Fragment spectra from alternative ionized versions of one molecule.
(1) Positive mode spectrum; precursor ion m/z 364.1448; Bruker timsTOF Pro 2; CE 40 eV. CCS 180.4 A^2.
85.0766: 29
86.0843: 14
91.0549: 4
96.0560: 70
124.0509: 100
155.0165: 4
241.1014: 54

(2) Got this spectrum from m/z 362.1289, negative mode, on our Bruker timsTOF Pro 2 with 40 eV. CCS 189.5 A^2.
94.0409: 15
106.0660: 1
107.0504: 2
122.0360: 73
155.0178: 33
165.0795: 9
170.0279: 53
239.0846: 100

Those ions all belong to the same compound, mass 363.1375 from 364.1448 as [M+H]+; 363.1362 from 362.1289 as [M-H]-.
Formula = C16H21N5O3S
Fragments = from the [M-H]- precursor, 239.0846 C11H15N2O2S-; 170.0279 C7H8NO2S-; 155.0178 C7H7O2S-; 122.0360 C5H4N3O-; 94.0409 C4H4N3-
Smiles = Cc1ccc(S(=O)(=O)N2CCN(C(=O)CCc3nnc[nH]3)CC2)cc1
Name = 1-[4-(4-methylbenzenesulfonyl)piperazin-1-yl]-3-(4H-1,2,4-triazol-3-yl)propan-1-one
